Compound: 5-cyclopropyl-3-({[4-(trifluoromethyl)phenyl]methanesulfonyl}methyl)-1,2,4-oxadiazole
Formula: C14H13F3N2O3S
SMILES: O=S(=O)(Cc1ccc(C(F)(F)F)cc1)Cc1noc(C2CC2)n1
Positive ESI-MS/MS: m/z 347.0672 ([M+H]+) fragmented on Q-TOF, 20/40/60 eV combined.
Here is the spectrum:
DOMINANT (> 30 %): 159.0423 [C8H6F3+]
INTERMEDIATE (5–30 %): 109.0453 [C7H6F+] 215.0795 283.1059 347.0676 [C14H14F3N2O3S+]
MINOR (≤ 5 %): 69.0341 119.0296 [C8H4F+] 139.0359 [C8H5F2+]
CCS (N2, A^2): 166.3
